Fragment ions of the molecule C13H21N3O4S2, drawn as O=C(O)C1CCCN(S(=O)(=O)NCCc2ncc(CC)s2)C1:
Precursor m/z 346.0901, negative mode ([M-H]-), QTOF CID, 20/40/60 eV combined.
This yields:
77.9664 | 13 NO2S-; 94.9927 | 18 H3N2O2S-; 110.0615 | 16 C6H8NO-; 126.0374 | 4 C6H8NS-; 127.0878 | 8; 128.0722 | 100 C6H10NO2-; 163.0547 | 8 C5H11N2O2S-; 190.0183 | 37 C6H8NO4S-; 207.0447 | 26 C6H11N2O4S-; 346.0908 | 81 C13H20N3O4S2-.
Ion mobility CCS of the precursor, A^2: 177.4
